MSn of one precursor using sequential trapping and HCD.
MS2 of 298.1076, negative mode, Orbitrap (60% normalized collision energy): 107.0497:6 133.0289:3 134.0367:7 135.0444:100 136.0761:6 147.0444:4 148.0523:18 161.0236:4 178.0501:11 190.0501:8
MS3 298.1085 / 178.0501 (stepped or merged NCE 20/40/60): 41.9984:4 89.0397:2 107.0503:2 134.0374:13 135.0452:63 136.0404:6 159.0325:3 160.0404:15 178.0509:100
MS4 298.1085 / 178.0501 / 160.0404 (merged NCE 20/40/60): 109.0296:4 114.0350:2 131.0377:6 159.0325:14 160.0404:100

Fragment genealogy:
C17H16NO4-, minus C8H8O gives C9H8NO3-, minus H2O gives C9H6NO2-
{"adduct": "[M-H]-", "formula": "C17H17NO4", "smiles": "O=C(C=Cc1ccc(O)c(O)c1)NCCc1ccc(O)cc1", "name": "n-trans-caffeoyltyramine", "reported_from": "Lycium chinense, Limoniastrum guyonianum, among others"}
